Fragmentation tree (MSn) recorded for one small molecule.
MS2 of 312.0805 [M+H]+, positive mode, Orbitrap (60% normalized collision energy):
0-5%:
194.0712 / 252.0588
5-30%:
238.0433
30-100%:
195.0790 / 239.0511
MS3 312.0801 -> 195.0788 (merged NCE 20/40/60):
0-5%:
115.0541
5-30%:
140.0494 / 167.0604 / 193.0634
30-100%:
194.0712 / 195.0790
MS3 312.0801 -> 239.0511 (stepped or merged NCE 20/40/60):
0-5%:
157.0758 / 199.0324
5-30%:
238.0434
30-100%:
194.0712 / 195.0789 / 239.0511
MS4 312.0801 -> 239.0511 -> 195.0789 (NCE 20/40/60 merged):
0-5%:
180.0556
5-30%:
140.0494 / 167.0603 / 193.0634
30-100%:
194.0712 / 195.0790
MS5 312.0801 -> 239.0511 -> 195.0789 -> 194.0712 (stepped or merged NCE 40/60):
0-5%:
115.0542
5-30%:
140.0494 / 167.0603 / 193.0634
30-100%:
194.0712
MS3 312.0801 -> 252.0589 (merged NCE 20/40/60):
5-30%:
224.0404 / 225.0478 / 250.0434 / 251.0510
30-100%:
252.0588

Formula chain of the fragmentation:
C16H14N3O2S+ -(C3H5O2)-> C13H9N3S+ -(CS)-> C12H9N3+ -(H)-> C12H8N3+
C16H14N3O2S+ -(C2H4O2)-> C14H10N3S+
formula	C16H13N3O2S
smiles	COC(=O)CSc1cc(C)c(C#N)c2nc3ccccc3n12
